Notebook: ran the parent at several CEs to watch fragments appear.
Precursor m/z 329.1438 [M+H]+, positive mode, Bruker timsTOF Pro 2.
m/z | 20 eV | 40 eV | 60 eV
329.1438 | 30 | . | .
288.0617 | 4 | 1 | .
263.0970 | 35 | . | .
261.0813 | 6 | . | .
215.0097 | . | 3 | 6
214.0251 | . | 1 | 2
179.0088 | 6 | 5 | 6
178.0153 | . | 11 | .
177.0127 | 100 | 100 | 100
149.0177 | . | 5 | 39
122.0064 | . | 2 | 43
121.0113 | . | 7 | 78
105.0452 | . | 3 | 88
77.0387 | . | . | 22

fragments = 263.0970 C12H15N4OS+; 177.0127 C8H5N2OS+; 149.0177 C7H5N2S+; 122.0064 C6H4NS+; 77.0387 C6H5+
formula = C17H20N4OS
smiles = C#CC(C)(C)N1CCN(C(=O)c2ccc(-c3cc[nH]n3)s2)CC1
